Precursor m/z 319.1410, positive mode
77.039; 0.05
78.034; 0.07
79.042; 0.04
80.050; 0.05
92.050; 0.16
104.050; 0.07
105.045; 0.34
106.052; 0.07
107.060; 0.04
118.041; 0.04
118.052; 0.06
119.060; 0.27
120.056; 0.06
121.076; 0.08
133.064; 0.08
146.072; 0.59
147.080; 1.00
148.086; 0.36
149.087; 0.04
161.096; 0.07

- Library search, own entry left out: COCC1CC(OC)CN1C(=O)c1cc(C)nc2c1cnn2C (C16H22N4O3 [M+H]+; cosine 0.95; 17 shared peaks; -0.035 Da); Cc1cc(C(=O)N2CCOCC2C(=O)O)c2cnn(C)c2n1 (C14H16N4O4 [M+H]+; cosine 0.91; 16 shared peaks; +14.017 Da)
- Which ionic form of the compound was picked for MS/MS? [M+H]+
- Deduce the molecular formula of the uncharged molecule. C15H18N4O4
- Peak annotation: 146.072 C8H8N3+, 80.050 C5H6N+, 79.042 C5H5N+, 78.034 C5H4N+
- Anyone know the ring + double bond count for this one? 9
- Give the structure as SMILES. Cc1cc(C(=O)N2CCOCC2CC(=O)O)c2cnn(C)c2n1
- Which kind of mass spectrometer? Bruker timsTOF Pro 2
- Energy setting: 60 eV
- Collision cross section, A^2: 174.0
